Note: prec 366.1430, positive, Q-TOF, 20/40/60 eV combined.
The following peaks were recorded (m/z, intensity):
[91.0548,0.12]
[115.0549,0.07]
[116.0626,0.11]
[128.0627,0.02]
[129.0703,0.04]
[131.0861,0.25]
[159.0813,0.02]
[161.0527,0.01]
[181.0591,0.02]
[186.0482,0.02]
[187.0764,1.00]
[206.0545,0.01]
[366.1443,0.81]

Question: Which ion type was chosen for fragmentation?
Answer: [M+H]+
Question: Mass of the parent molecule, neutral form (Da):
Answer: 365.1351
Question: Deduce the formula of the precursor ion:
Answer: C18H19F3N3O2+
Question: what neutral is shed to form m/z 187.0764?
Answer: C6H8F3N3
Question: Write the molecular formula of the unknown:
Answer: C18H18F3N3O2
Question: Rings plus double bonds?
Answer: 10
Question: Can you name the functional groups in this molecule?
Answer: amide, benzene ring, furan, pyrazole, trifluoromethyl
Question: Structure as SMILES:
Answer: Cc1c(C(F)(F)F)nn(C)c1NC(=O)c1oc2c(C)ccc(C)c2c1C
Question: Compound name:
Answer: N-[1,4-dimethyl-3-(trifluoromethyl)-1H-pyrazol-5-yl]-3,4,7-trimethyl-1-benzofuran-2-carboxamide
